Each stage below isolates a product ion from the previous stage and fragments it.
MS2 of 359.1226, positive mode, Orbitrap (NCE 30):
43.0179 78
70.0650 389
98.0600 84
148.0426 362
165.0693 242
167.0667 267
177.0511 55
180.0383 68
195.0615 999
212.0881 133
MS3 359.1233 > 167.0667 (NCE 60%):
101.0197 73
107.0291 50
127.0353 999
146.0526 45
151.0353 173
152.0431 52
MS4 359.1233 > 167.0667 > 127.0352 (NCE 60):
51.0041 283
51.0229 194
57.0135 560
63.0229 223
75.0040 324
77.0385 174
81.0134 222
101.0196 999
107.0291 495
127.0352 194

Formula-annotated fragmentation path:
C16H21F2N2O3S+ -(C6H12N2O3S)-> C10H9F2+ -(C3H4)-> C7H5F2+
Q: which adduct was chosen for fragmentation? [M+H]+
What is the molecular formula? C16H20F2N2O3S
What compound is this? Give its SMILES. CC1(c2ccc(F)c(F)c2)CC1C(=O)NC1CC(NS(C)(=O)=O)C1
